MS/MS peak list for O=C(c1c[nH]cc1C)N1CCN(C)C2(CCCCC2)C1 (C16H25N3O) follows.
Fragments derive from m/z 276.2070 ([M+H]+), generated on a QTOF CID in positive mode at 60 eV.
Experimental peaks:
80.050:17 95.086:6 108.045:100 165.103:2
CCS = 164.9
